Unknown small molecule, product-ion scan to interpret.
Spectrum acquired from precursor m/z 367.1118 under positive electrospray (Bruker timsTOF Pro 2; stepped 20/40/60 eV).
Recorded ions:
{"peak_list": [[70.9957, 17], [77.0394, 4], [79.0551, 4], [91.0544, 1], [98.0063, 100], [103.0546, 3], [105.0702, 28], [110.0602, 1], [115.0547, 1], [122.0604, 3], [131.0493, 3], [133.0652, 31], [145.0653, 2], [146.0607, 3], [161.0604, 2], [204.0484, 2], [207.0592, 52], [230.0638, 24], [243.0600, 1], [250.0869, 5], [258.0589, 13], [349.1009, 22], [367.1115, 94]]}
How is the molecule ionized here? [M+H]+
Top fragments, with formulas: 207.0592 C10H11N2OS+; 133.0652 C9H9O+; 98.0063 C4H4NS+
m/z 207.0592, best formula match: C10H11N2OS+
Is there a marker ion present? 77.0394 = phenyl
Based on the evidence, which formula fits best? C20H18N2O3S
What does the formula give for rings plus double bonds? 13
Proposed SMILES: O=C(Nc1cccc(OCc2cscn2)c1)C1COc2ccccc2C1
Name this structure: N-{3-[(1,3-thiazol-4-yl)methoxy]phenyl}-3,4-dihydro-2H-1-benzopyran-3-carboxamide
